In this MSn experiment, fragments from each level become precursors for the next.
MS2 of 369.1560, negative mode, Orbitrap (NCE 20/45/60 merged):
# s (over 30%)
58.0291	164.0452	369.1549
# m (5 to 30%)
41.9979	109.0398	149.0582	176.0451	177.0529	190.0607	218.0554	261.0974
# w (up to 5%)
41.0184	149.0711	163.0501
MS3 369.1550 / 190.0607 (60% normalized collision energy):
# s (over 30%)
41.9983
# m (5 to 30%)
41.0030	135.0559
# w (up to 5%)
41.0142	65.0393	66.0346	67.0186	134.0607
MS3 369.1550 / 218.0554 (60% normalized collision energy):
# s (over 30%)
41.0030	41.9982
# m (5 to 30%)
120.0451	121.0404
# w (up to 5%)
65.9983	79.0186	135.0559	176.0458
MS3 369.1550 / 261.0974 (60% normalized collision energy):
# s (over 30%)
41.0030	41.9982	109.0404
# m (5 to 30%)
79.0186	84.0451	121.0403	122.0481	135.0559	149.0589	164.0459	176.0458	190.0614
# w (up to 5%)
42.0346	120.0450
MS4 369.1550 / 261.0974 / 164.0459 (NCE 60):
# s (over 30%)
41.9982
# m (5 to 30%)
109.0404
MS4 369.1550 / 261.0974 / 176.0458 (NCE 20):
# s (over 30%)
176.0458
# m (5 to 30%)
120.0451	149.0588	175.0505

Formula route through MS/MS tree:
C19H21N4O4-, minus C10H13NO2 gives C9H8N3O2-
C19H21N4O4-, minus C9H13NO gives C10H8N3O3-
C19H21N4O4-, minus C7H8O gives C12H13N4O3-, minus C5H7NO gives C7H6N3O2-
C19H21N4O4-, minus C7H8O gives C12H13N4O3-, minus C4H7NO gives C8H6N3O2-
- By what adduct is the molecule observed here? [M-H]-
- Assigned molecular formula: C19H22N4O4
- Resolved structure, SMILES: Cc1[nH]c2cc(=O)[nH]n2c(=O)c1CCC(=O)NC(CO)Cc1ccccc1
- Best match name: N-(1-benzyl-2-hydroxy-ethyl)-3-(5-methyl-2,7-dioxo-1,4-dihydropyrazolo[1,5-a]pyrimidin-6-yl)propanamide
